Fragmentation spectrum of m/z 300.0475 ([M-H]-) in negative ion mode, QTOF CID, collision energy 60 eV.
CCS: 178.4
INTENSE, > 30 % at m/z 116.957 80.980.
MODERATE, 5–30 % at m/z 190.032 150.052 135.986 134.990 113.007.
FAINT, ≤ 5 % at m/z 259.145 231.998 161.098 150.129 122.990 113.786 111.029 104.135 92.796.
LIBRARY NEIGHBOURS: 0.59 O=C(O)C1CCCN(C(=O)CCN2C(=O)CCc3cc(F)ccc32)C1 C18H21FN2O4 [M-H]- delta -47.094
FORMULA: C13H16ClNO3S
GROUPS: carboxylic acid; amide; piperidine; thiophene; aryl chloride
SMILES: O=C(O)CCC1CCCN(C(=O)c2ccc(Cl)s2)C1
NAME: 3-[1-(5-chlorothiophene-2-carbonyl)piperidin-3-yl]propanoic acid
